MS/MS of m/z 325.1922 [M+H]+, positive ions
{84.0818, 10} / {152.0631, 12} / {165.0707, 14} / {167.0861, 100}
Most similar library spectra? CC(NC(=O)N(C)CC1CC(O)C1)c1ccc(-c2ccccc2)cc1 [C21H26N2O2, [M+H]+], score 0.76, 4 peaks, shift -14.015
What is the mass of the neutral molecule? 324.1838
Formula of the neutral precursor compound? C20H24N2O2
Annotation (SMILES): O=C(COC1CCNCC1)NC(c1ccccc1)c1ccccc1
What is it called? N-(diphenylmethyl)-2-(piperidin-4-yloxy)acetamide
Which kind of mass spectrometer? Bruker timsTOF Pro 2
Energy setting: 40 eV
Collision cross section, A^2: 184.1
